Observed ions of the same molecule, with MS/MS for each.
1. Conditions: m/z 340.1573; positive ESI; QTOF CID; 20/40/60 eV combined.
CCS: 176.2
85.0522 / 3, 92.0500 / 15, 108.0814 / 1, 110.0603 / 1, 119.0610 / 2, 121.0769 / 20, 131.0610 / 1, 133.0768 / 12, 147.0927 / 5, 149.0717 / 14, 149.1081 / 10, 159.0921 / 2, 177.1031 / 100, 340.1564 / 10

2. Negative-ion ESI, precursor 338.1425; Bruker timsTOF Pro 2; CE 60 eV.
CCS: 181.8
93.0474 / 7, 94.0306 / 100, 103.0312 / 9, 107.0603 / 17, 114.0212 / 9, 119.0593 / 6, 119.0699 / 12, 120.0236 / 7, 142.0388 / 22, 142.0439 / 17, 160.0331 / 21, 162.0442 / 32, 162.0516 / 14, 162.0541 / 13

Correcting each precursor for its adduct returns 339.1500 from 340.1573 as [M+H]+, 339.1498 from 338.1425 as [M-H]-.
Chemical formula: C18H18FN5O. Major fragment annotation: from the [M-H]- precursor, 142.0388 C8H4N3-; 119.0593 C7H7N2-; 107.0603 C6H7N2-. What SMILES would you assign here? Fc1cccc2c(NCc3cccnc3N3CCOCC3)ncnc12.
